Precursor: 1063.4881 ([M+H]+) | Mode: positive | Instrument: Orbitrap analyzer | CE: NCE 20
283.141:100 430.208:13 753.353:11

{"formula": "C54H66N10O13", "rdbe": "27", "smiles": "CC(NC(=O)C(Cc1ccccc1)NC(=O)C(CCC(N)=O)NC(=O)CNC(=O)C1CCCN1C(=O)C(Cc1ccccc1)NC(=O)C(N)Cc1ccc(O)cc1)C(=O)NC(Cc1ccccc1)C(=O)NC(CO)C(=O)O", "name": "chemerin C-terminal peptide"}
